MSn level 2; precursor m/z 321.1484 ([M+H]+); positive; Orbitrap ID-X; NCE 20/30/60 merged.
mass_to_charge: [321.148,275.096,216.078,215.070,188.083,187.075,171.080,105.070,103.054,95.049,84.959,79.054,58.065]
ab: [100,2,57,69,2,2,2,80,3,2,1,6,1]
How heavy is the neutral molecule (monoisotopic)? 320.1412
Precursor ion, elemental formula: C21H21O3+
Dominant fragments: 216.078 C13H12O3+; 215.070 C13H11O3+; 105.070 C8H9+; 103.054 C8H7+; 79.054 C6H7+
Loss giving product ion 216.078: C8H9
Composition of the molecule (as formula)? C21H20O3
Give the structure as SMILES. Cc1cc(OCc2cccc(C)c2)c2c3c(c(=O)oc2c1)CCC3
